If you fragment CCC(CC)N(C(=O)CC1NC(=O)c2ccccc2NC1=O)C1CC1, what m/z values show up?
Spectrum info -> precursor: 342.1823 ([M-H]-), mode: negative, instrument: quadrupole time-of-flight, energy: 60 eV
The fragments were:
92.051 427
116.038 360
117.045 837
144.032 453
144.045 357
145.040 699
169.040 335
171.056 999
Collision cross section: 184.7
